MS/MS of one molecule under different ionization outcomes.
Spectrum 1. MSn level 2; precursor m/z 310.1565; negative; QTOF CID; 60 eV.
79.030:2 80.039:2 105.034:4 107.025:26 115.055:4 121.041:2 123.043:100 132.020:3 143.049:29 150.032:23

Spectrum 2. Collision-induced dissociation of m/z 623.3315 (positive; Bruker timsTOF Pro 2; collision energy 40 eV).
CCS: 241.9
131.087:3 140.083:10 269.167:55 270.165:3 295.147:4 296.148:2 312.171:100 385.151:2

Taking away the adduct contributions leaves 311.1638 from 310.1565 as [M-H]-, 311.1621 from 623.3315 as [2M+H]+.
1. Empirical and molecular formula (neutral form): C18H21N3O2
2. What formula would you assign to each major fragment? from the [M-H]- precursor, 150.032 C6H4N3O2-, 143.049 C10H7O-, 132.020 C6H2N3O-, 115.055 C9H7-, 107.025 C5H3N2O-
3. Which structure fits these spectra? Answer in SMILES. Cn1cc(NC(=O)CC2CCCc3ccccc32)cc1C(N)=O
4. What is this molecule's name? 1-methyl-4-[2-(1,2,3,4-tetrahydronaphthalen-1-yl)acetamido]-1H-pyrrole-2-carboxamide
